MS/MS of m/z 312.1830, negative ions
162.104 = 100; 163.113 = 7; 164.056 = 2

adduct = [M-H]-
candidate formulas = C17H23N5O (+0.1 ppm), C14H29F2NO2S (+5.0 ppm), C11H25F2N5O3 (-7.2 ppm); 18 CHNOPSFCl formulas within 10 ppm
formula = C17H23N5O
precursor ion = C17H22N5O-
rdbe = 9
groups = urea; pyridine; pyrrolidine
smiles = Cc1ccc(CNC(=O)Nc2ccc(N3CCCC3)nc2)n1C
instrument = Bruker timsTOF Pro 2
collision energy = 20 eV
ccs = 189.9
